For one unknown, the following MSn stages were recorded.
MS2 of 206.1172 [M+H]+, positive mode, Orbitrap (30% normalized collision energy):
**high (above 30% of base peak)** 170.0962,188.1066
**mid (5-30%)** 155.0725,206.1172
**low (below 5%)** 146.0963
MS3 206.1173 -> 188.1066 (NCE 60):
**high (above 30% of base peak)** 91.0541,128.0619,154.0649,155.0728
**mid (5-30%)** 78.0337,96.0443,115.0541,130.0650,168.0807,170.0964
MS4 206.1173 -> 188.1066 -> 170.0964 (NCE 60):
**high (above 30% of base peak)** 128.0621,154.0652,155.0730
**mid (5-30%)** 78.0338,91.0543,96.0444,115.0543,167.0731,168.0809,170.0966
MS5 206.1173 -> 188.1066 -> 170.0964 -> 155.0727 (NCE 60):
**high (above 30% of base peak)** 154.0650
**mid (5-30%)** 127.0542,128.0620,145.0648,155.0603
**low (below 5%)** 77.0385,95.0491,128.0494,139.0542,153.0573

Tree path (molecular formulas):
C12H16NO2+ -(H2O)-> C12H14NO+ -(H2O)-> C12H12N+ -(CH3)-> C11H9N+
What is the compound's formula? C12H15NO2
Q: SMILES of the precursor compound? Cc1ccc(N2CCCC2)c(C(=O)O)c1
